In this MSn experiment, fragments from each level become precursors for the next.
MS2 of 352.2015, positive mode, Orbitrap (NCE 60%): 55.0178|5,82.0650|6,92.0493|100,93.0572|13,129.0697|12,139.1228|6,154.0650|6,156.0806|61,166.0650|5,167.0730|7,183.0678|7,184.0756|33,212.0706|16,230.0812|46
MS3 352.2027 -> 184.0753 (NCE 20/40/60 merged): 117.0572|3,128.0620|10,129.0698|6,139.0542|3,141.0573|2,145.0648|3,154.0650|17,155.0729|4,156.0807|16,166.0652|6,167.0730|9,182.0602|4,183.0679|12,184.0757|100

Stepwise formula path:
C21H26N3O2+ -(C9H16N2O)-> C12H10NO+
Q: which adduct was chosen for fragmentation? [M+H]+
Best-fit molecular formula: C21H25N3O2
Deduced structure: O=C(c1cccc(OCc2cccnc2)c1)N1CCC2CNCC2CC1
